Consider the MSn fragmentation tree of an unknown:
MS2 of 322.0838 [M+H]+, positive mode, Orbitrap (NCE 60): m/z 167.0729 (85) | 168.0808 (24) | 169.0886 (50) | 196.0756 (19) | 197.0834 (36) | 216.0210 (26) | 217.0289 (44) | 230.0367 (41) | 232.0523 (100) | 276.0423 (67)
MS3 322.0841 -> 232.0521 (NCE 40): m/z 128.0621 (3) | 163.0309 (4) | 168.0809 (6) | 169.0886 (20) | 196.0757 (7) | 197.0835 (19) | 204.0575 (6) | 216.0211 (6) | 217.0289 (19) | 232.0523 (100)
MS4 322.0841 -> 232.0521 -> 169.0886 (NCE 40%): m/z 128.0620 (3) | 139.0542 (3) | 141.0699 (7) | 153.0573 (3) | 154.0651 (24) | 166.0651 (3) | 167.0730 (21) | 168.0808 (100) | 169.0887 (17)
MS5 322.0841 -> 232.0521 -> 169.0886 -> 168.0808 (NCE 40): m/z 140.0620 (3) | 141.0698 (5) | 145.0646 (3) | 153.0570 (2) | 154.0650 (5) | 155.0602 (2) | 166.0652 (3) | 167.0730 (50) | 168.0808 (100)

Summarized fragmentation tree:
C16H17ClNO4+ -(C3H6O3)-> C13H11ClNO+ -(CClO)-> C12H11N+ -(H)-> C12H10N+
{"formula": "C16H16ClNO4", "smiles": "CCOC(=O)c1cc(-c2cc(Cl)ccc2C(=O)O)n(C)c1C"}
